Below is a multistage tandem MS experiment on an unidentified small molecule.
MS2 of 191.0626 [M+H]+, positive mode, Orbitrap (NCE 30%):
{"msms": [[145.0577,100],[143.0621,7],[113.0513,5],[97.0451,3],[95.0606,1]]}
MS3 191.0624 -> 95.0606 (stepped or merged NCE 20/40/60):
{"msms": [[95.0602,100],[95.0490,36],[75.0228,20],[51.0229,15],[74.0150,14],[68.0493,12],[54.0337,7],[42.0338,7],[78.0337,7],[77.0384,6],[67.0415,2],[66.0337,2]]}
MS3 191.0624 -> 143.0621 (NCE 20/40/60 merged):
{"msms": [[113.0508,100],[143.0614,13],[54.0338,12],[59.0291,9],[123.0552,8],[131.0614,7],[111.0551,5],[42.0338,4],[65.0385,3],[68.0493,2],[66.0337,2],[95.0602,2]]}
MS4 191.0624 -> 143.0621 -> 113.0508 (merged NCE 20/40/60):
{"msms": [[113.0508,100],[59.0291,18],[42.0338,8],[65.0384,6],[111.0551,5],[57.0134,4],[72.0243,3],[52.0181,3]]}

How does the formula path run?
C7H9F2N2O2+ -(C2H2F2O2)-> C5H7N2+
Q: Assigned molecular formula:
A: C7H8F2N2O2
Q: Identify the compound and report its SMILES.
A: Cc1cc(C(F)F)n(CC(=O)O)n1
